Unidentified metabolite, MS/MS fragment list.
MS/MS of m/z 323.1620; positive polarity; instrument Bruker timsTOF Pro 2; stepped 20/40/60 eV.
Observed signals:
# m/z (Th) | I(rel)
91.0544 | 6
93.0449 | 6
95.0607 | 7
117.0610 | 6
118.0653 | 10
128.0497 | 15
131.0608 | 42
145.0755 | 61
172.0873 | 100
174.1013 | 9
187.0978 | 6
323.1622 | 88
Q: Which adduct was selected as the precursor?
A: [M+H]+
Q: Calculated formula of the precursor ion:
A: C17H19N6O+
Q: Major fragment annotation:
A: 174.1013 C10H12N3+, 172.0873 C10H10N3+, 95.0607 C5H7N2+
Q: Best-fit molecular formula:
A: C17H18N6O
Q: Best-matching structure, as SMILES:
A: c1(C(=O)N(C)C(C)c2ccc(-n3cncn3)cc2)cnc(C)cn1
Q: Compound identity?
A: N,5-dimethyl-N-{1-[4-(1H-1,2,4-triazol-1-yl)phenyl]ethyl}pyrazine-2-carboxamide
